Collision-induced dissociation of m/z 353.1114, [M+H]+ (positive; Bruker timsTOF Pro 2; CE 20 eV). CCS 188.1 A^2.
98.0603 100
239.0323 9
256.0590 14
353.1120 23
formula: C17H15F3N2O3
fragments: 256.0590 C12H9F3NO2+; 239.0323 C12H6F3O2+; 98.0603 C5H8NO+
smiles: c1(C(=O)NC2CC(=O)N(C)C2)ccc(-c2cccc(C(F)(F)F)c2)o1
